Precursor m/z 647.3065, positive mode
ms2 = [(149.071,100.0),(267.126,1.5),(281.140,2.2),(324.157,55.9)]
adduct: [2M+H]+
neutral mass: 323.1495
formula: C16H17N7O
precursor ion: C32H35N14O2+
fragments: 324.157 C16H18N7O+, 149.071 C8H9N2O+
smiles: Cn1nnnc1-c1cccc(NC(=O)c2[nH]nc3c2CCCC3)c1
instrument: Bruker timsTOF Pro 2
collision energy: 40 eV
ccs: 252.2
